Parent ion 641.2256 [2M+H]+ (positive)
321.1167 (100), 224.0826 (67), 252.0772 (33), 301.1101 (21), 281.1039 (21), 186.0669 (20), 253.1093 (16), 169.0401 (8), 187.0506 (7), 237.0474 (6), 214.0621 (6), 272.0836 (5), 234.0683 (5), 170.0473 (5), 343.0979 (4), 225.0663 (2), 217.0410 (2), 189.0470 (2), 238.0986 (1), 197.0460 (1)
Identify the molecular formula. C15H14F2N4O2
Structure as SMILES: CC(C#N)CNC(=O)c1c[nH]nc1-c1cccc(OC(F)F)c1
MS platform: Bruker timsTOF Pro 2
Which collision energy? 20/40/60 eV combined
Collision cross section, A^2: 239.5
